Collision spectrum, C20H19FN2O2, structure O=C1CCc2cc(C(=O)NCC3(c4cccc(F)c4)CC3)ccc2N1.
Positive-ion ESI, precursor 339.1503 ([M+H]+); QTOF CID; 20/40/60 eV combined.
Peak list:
intense [30-100%]: 174.0558. moderate [5-30%]: 91.0543,109.0451,118.0657,146.0606,339.1506. faint [0-5%]: 104.0497,117.0576,149.0768,191.0818.
CCS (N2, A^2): 185.2
